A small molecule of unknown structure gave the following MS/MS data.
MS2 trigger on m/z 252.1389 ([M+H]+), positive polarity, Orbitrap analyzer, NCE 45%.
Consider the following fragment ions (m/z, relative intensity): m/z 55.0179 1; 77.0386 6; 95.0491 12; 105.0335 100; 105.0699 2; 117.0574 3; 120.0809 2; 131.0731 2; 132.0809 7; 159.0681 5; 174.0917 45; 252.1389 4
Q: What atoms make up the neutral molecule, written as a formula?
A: C17H17NO
Q: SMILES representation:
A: Cc1ccc(C)c(NC=CC(=O)c2ccccc2)c1
